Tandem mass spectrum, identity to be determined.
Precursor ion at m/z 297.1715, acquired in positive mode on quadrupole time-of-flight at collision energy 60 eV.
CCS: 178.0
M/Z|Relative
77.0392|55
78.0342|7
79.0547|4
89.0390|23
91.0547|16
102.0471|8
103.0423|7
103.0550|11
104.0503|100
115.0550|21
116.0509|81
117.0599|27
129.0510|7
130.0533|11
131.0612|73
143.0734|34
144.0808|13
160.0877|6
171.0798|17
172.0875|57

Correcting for [M+H]+, the parent compound comes out at 297.1715 - 1.0073 = 296.1642 Da.
20 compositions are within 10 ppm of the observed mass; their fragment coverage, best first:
C14H21FN4O2 -2.1 ppm, 79%
C10H17FN10 +6.9 ppm, 79%
C17H20N4O +1.7 ppm, 78%
C15H25N2O2P -3.9 ppm, 78%
C14H24N4OS -9.7 ppm, 65%
C10H17FN10 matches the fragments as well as C17H20N4O; still, the formula is C17H20N4O (+1.7 ppm, RDBE 10).
Annotated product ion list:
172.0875 C10H10N3+, loss of C7H11NO
171.0798 C12H11O+, loss of C5H10N4
143.0734 C10H9N+, loss of C7H12N3O
117.0599 C8H7N+, loss of C9H14N3O
116.0509 C8H6N+, loss of C9H15N3O
104.0503 C7H6N+, loss of C10H15N3O
91.0547 C7H7+, loss of C10H14N4O; benzyl/tropylium
89.0390 C7H5+, loss of C10H16N4O
77.0392 C6H5+, loss of C11H16N4O; phenyl
Suggested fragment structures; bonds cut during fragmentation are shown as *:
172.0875 *Cc1cccc(-c2n[nH]c(C)n2)c1
104.0503 *NCc1cccc(*)c1
91.0547 *Cc1cccc(*)c1
89.0390 *Cc1cccc(*)c1
Formula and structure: C17H20N4O; Cc1nc(-c2cccc(CNC(=O)C3CC3C3CC3)c2)n[nH]1
